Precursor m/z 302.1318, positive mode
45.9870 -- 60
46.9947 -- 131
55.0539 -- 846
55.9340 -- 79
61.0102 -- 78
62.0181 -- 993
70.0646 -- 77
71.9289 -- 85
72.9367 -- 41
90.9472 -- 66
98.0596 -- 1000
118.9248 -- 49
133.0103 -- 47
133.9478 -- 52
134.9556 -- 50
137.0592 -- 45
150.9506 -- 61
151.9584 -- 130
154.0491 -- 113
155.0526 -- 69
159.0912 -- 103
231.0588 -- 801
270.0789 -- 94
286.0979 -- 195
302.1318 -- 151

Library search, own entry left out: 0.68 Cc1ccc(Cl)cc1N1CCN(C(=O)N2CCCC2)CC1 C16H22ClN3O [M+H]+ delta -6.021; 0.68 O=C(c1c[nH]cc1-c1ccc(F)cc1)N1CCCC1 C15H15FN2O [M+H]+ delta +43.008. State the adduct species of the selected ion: [M+H]+. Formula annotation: C16H19N3OS. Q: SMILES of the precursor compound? c1(-c2nc(N(C)C)sc2C(=O)N2CCCC2)ccccc1. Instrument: Orbitrap ID-X. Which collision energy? NCE 45.
